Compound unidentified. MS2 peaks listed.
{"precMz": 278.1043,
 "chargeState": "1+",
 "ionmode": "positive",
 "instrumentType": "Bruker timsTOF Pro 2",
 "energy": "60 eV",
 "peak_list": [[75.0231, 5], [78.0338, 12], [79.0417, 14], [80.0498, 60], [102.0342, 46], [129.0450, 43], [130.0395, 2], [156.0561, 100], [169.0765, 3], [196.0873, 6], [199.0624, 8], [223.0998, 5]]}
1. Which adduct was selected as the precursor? [M+H]+
2. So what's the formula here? C15H11N5O
3. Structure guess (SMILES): O=C(Nc1ccc(-c2cncnc2)cn1)c1ccncc1
